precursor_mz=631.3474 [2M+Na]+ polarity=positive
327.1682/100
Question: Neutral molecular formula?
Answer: C17H24N2O3
Question: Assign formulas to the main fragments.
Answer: 327.1682 C17H24N2NaO3+
Question: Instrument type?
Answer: Bruker timsTOF Pro 2
Question: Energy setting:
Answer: 20/40/60 eV combined
Question: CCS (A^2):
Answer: 255.8
